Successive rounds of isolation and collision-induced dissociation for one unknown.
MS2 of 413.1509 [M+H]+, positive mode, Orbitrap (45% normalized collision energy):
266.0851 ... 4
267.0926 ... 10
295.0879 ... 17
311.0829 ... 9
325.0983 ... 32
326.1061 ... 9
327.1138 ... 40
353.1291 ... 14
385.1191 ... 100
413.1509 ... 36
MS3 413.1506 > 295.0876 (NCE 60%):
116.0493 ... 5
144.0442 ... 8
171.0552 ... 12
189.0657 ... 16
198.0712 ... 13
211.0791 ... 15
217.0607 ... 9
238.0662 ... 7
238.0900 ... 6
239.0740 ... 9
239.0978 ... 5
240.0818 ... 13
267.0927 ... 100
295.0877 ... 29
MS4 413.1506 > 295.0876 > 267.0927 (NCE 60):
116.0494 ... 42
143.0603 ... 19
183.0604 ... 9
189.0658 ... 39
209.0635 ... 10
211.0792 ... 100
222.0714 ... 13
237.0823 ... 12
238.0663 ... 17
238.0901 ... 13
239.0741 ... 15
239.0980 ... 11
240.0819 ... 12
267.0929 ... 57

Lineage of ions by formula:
C22H22FN2O5+ -(C5H10O3)-> C17H12FN2O2+ -(CO)-> C16H12FN2O+
Question: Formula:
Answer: C22H21FN2O5
Question: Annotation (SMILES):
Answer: CCOC(=O)COc1cc(-c2ccc(F)cc2)nc2ccc(NC(=O)COC)cc12
Question: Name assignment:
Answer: ETHYL 2-{[2-(4-FLUOROPHENYL)-6-(2-METHOXYACETAMIDO)QUINOLIN-4-YL]OXY}ACETATE
